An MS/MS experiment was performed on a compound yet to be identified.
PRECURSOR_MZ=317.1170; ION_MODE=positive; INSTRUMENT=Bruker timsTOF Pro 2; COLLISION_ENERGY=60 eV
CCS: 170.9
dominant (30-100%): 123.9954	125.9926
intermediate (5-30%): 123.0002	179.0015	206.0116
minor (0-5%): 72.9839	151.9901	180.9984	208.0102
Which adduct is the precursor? [M+H]+. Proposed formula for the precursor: C16H18ClN4O+. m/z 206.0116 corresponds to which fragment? C9H5ClN3O+. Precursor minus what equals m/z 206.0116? C7H13N. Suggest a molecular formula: C16H17ClN4O. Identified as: 1-{2-[(3aR,6aS)-octahydrocyclopenta[c]pyrrole-2-carbonyl]-4-chlorophenyl}-1H-1,2,4-triazole. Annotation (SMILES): O=C(c1cc(Cl)ccc1-n1cncn1)N1CC2CCCC2C1.
